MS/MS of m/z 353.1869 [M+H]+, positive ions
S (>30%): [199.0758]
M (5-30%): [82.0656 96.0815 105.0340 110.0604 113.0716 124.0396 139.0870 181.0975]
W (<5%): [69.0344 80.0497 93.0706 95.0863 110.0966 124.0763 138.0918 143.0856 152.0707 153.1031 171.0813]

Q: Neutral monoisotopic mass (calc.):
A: 352.1787
Q: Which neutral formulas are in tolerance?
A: C21H24N2O3 (+2.6 ppm), C15H26F2N2O5 (-3.8 ppm), C16H24F4N2O2 (+6.3 ppm), C14H29FN4OS2 (+8.4 ppm); 47 CHNOPSFCl formulas within 10 ppm
Q: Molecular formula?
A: C21H24N2O3
Q: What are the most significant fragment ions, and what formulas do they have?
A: 199.0758 C13H11O2+, 181.0975 C9H13N2O2+, 139.0870 C7H11N2O+
Q: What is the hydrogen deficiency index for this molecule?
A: 11
Q: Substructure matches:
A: amide, lactam, benzene ring, piperidine, furan
Q: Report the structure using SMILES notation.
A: Cc1oc(-c2ccccc2)c(C(=O)N2CCC3(CC2)CNC(=O)C3)c1C
Q: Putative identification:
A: 8-(4,5-dimethyl-2-phenylfuran-3-carbonyl)-2,8-diazaspiro[4.5]decan-3-one
Q: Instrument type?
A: Bruker timsTOF Pro 2
Q: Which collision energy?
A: 40 eV
Q: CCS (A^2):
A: 189.0
